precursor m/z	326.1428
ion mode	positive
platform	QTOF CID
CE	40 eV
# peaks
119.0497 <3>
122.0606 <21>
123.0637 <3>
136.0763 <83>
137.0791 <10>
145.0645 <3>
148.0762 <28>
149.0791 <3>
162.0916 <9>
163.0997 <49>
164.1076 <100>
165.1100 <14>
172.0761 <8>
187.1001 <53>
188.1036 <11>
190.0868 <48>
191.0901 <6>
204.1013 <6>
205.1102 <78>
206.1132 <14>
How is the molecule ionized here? [M+H]+. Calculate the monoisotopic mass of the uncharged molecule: 325.1348. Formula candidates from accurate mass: C16H23NO4S (+2.3 ppm), C18H25Cl2N (-2.7 ppm), C13H22ClF2N3O2 (-4.1 ppm); 38 CHNOPSFCl formulas within 10 ppm. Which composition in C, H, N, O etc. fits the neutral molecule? C16H23NO4S. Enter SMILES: c12cccc(O)c1N(C(=O)CS(=O)(=O)CC(C)C)CCC2C.
